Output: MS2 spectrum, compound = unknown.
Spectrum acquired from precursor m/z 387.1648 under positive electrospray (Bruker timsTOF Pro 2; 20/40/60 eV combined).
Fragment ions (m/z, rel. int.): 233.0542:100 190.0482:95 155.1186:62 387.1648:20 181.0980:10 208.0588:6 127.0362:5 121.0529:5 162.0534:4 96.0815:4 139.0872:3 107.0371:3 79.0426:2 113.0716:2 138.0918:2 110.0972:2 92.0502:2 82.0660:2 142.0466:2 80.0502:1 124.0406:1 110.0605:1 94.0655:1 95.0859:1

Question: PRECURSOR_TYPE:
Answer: [M+H]+
Question: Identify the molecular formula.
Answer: C17H21F3N4O3
Question: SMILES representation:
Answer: O=C1CC2(CCN(C(=O)NCc3cccc(OCC(F)(F)F)n3)CC2)CN1
